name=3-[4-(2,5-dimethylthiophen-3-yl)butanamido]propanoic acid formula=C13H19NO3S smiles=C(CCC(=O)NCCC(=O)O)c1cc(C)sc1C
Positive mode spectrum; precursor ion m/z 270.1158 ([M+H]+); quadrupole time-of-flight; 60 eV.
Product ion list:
moz: [91.056, 97.012, 105.071, 111.027, 125.043, 139.059, 147.027, 148.036]
rel: [43.4, 48.7, 11.1, 48.3, 100.0, 17.1, 15.2, 14.1]
ion: [null, "C5H5S+", null, "C6H7S+", "C7H9S+", "C8H11S+", "C9H7S+", "C9H8S+"]
